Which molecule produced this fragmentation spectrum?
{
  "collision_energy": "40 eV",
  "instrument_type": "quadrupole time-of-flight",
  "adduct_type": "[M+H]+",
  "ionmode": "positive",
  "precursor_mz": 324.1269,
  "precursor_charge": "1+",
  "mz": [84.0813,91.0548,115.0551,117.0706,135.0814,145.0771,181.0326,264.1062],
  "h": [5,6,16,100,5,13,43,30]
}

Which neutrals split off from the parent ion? C2H4O2 (acetic acid) to 264.1062
Deduce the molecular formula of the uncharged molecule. C16H21NO4S
What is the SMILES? C1CCc2cc(S(=O)(=O)N3CCCCC3CC(=O)O)ccc21
